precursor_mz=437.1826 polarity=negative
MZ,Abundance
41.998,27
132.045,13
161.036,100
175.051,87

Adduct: [M-H]-
Formula: C23H26N4O5
Precursor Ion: C23H25N4O5-
Fragments: 175.051 C9H7N2O2-; 161.036 C8H5N2O2-; 41.998 CNO-
Smiles: O=C(CCn1c(=O)c2ccccc2n(CC(=O)NC2CCCC2)c1=O)NCc1ccco1
Instrument: Orbitrap ID-X
Collision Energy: 60% (normalized)
